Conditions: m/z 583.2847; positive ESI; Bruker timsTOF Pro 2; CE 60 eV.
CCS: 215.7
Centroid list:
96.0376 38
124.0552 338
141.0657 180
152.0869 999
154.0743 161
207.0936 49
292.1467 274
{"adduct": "[2M+H]+", "formula": "C15H18FN3O2", "smiles": "CCN(Cc1cc(=O)n(C)c(=O)n1C)c1ccc(F)cc1", "name": "6-{[ethyl(4-fluorophenyl)amino]methyl}-1,3-dimethyl-1,2,3,4-tetrahydropyrimidine-2,4-dione"}
